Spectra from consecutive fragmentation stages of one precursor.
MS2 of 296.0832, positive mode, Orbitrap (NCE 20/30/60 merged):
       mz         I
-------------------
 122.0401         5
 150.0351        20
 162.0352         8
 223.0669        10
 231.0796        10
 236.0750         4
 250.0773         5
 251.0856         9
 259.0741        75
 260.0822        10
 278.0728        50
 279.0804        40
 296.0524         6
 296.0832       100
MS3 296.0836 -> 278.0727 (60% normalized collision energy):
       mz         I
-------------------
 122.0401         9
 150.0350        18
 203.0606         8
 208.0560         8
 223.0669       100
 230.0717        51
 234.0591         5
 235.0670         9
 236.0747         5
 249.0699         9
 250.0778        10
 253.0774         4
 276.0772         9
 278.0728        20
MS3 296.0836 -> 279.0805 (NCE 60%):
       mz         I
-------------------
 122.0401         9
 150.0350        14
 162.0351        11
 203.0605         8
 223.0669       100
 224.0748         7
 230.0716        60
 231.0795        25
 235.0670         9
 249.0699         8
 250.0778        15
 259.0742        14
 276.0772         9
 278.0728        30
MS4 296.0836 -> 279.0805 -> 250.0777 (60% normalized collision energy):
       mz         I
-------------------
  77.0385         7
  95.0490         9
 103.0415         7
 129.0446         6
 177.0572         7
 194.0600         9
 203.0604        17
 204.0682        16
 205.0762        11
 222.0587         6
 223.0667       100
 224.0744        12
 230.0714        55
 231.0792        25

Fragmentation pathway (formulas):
C16H11FN3O2+ -(H2O)-> C16H9FN3O+
C16H11FN3O2+ -(HO)-> C16H10FN3O+ -(CHO)-> C15H9FN3+
- Which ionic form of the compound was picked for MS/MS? [M+H]+
- State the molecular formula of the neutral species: C16H10FN3O2
- Any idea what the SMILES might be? O=Nc1c(-c2c(O)[nH]c3ccc(F)cc23)[nH]c2ccccc12
- What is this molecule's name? 5'-fluoroindirubinoxime
